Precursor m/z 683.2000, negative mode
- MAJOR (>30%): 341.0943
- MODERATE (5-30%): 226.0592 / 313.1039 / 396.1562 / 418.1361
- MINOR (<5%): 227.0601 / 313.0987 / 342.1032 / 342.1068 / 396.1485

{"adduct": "[2M-H]-", "neutral_mass": "342.1038", "formula": "C18H18N2O3S", "instrument": "Bruker timsTOF Pro 2", "collision_energy": "20/40/60 eV combined", "ccs": "263.6"}
